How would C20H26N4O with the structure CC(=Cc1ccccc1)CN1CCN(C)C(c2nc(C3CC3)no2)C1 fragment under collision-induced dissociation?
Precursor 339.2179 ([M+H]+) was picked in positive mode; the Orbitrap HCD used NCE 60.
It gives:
dominant | 91.0538 131.0852
intermediate | 116.0617 129.0695
minor | 97.0756 115.0539
